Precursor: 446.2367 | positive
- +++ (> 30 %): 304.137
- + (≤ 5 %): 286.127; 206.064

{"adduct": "[M+H]+", "candidate_formulas": "C14H32FN7O8 (-0.5 ppm), C25H35NO4S (+1.7 ppm), C23H32FN5OS (-3.9 ppm); 52 CHNOPSFCl formulas within 5 ppm", "formula": "C25H35NO4S", "class": "Thiophene carboxylic acids and derivatives", "smiles": "CC1CCC(C(=O)N(c2cc(C#CC(C)(C)C)sc2C(=O)O)C2CCC(O)CC2)CC1", "name": "Lomibuvir", "instrument": "Orbitrap ID-X", "collision_energy": "15% (normalized)"}
